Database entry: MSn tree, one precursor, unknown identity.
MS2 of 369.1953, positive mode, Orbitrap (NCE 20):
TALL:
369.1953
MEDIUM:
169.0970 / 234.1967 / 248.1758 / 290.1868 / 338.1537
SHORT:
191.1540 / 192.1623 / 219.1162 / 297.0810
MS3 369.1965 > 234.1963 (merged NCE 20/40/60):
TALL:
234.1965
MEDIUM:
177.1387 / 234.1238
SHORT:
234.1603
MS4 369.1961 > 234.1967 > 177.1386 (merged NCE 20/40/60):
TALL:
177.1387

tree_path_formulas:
C17H29N4O3S+ -(C3H5NO3S)-> C14H24N3+ -(C3H7N)-> C11H17N2+
adduct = [M+H]+
formula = C17H28N4O3S
smiles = CN=S1(=O)CCC2(CC1)CN(C(=O)c1nc[nH]c1C(C)(C)C)CCO2
